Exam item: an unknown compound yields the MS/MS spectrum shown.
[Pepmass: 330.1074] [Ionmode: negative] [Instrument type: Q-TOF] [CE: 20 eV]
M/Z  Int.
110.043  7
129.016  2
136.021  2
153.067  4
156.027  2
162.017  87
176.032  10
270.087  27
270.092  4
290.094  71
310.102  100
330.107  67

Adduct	[M-H]-
Neutral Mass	331.1144
Formula	C14H16F3N3O3
Groups	amide, pyridine, piperidine, trifluoromethyl
Smiles	NC(=O)C1CCCN(C(=O)Cn2cc(C(F)(F)F)ccc2=O)C1
